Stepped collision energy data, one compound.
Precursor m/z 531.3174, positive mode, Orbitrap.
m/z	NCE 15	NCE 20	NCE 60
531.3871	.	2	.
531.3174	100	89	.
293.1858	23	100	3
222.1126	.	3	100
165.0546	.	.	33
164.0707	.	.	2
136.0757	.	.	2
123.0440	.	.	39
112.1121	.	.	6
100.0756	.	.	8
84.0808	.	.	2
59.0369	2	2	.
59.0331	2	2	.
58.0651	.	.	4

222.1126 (C12H16NO3+) becomes the base peak at high energy, while 531.3174 (C28H43N4O6+) holds that role at low energy.
ADDUCT: [M+H]+
FRAGMENTS: 293.1858 C16H25N2O3+, 222.1126 C12H16NO3+, 165.0546 C9H9O3+, 123.0440 C7H7O2+
FORMULA: C28H42N4O6
SMILES: O=C(CCc1ccc(O)c(O)c1)NCCCNCCCCNCCCNC(=O)CCc1ccc(O)c(O)c1
NAME: Kukoamine A
